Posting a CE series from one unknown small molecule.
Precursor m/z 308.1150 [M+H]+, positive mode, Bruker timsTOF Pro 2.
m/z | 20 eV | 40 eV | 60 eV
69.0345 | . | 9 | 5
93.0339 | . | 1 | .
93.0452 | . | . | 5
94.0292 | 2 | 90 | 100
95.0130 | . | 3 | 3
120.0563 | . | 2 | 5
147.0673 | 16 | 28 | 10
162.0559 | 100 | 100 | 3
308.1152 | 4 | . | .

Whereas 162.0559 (C9H8NO2+) is the most intense fragment under gentle conditions, 94.0292 (C5H4NO+) prevails under harsh ones.
fragments: 162.0559 C9H8NO2+, 147.0673 C7H7N4+, 94.0292 C5H4NO+
formula: C16H13N5O2
smiles: Cc1oc(-c2ccco2)nc1Cn1ccnc1-c1cnccn1
